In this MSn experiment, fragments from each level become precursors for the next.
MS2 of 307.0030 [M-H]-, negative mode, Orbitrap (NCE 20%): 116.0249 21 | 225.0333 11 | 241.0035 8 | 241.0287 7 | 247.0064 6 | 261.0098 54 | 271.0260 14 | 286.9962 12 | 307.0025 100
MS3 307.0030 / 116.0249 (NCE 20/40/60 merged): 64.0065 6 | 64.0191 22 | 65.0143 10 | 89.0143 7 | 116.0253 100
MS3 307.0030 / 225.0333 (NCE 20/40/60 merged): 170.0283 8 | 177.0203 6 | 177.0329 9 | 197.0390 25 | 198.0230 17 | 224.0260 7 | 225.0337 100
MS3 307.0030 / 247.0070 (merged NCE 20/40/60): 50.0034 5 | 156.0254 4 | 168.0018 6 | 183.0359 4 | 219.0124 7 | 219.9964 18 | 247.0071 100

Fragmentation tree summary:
C12H5ClFN4O3-, minus C6H3ClFNO3 gives C6H2N3-
C12H5ClFN4O3-, minus ClHNO2 gives C12H4FN3O-
C12H5ClFN4O3-, minus N2O2 gives C12H5ClFN2O-
- What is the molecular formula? C12H6ClFN4O3
- Tentative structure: O=[N+]([O-])c1c(Nc2cc(F)cc(Cl)c2)ccc2nonc12
